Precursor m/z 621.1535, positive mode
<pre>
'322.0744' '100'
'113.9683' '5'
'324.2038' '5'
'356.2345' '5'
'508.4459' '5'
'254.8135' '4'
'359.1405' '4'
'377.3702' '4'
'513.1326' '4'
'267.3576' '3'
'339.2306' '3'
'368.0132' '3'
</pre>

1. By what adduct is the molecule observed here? [2M+Na]+
2. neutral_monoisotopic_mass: 299.0827
3. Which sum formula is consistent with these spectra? C13H17NO5S
4. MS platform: Bruker timsTOF Pro 2
5. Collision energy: 60 eV
6. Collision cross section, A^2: 246.0
